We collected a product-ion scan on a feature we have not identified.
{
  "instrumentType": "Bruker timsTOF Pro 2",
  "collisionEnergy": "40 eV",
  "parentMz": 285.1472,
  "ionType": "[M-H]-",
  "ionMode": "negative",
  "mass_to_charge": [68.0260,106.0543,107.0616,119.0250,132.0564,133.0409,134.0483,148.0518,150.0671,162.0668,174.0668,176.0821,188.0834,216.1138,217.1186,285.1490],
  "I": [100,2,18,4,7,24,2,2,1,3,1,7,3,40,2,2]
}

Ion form [M-H]-; neutral M computed as 285.1472 + 1.0073 = 286.1545.
Accurate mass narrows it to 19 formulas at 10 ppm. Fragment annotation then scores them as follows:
C14H18N6O +0.9 ppm, 99%
C9H18F4N6 +5.5 ppm, 87%
C13H22N2O5 +5.6 ppm, 87%
Chosen: C14H18N6O. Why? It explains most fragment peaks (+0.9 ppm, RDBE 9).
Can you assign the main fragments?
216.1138 C12H14N3O-, loss of C2H3N3
176.0821 C9H10N3O-, loss of C5H7N3
133.0409 C7H5N2O-, loss of C7H12N4
132.0564 C7H6N3-, loss of C7H11N3O
119.0250 C6H3N2O-, loss of C8H14N4
107.0616 C6H7N2-, loss of C8H10N4O
68.0260 C2H2N3-, loss of C12H15N3O
This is 1-{[(2S)-1-(3-cyclopropyl-1H-pyrazole-4-carbonyl)pyrrolidin-2-yl]methyl}-1H-1,2,3-triazole (C14H18N6O): O=C(c1c[nH]nc1C1CC1)N1CCCC1Cn1ccnn1
Stereo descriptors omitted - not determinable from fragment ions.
